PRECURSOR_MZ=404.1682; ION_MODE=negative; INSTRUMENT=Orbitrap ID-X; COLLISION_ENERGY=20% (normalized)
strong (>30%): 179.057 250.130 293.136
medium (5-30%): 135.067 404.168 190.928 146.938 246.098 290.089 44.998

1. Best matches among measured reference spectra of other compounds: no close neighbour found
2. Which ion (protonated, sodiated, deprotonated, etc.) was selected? [M-H]-
3. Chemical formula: C17H23N7O5
4. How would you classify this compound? Carboxylic acids and derivatives / Amino acids, peptides, and analogues
5. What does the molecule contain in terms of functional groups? amide; imide; urea; pyrrolidine; imidazole
6. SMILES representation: CN1C(=O)CC(C(=O)NC(Cc2cnc[nH]2)C(=O)N2CCCC2C(N)=O)NC1=O
7. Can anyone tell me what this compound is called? Taltirelin
